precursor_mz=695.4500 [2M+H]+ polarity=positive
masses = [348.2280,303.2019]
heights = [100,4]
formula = C19H29N3O3
fragments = 348.2280 C19H30N3O3+
smiles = CC(C)c1cc(C(=O)N2CCCC(CC(C)(C)C(N)=O)C2)cc(O)n1
instrument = Bruker timsTOF Pro 2
collision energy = 40 eV
ccs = 263.1
